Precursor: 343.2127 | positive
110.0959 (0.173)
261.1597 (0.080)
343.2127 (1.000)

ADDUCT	[M+H]+
NEUTRAL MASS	342.2056
CANDIDATE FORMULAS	C19H26N4O2 (-0.4 ppm), C14H26F4N4O (+3.4 ppm), C12H23FN10O (+4.1 ppm); 17 CHNOPSFCl formulas within 5 ppm
FORMULA	C19H26N4O2
SMILES	Cc1cnn(C2CC3CCC(C2)N3C(=O)CCc2c(C)noc2C)c1
INSTRUMENT	Orbitrap ID-X
COLLISION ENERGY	20% (normalized)
